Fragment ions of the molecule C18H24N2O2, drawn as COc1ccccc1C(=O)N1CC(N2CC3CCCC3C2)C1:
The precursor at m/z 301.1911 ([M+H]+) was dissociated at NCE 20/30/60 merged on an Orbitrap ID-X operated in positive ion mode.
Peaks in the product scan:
```text
* <67.0540, 22>
* <68.0492, 27>
* <70.0649, 24>
* <77.0384, 23>
* <79.0540, 44>
* <81.0696, 52>
* <93.0696, 27>
* <95.0489, 84>
* <95.0853, 42>
* <105.0445, 35>
* <124.1119, 114>
* <135.0440, 935>
* <150.1276, 1000>
* <166.1465, 25>
* <168.1383, 38>
* <192.1019, 22>
* <206.1289, 21>
* <258.1491, 33>
* <301.1913, 658>
```
